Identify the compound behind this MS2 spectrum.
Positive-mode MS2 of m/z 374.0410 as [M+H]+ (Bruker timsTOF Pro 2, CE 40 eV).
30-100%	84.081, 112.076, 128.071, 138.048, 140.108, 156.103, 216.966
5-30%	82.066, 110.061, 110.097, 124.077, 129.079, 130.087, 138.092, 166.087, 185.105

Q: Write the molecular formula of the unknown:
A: C15H17BrFNO4
Q: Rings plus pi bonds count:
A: 7
Q: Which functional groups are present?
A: carboxylic acid; amide; benzene ring; piperidine; aryl fluoride; aryl bromide
Q: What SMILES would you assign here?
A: CC(Oc1ccc(F)cc1Br)C(=O)N1CCCC(C(=O)O)C1
